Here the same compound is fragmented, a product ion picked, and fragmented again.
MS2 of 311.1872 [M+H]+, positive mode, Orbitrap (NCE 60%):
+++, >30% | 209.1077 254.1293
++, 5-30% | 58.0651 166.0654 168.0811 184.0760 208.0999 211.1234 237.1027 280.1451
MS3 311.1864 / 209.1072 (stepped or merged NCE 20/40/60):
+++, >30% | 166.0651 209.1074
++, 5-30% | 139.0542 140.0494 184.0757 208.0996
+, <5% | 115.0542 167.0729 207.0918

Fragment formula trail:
C18H23N4O+, minus C4H10N2O gives C14H13N2+
{"formula": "C18H22N4O", "smiles": "c1cccc(-c2cc(N3CCN(C)CC3)ncc2C(N)=O)c1C"}
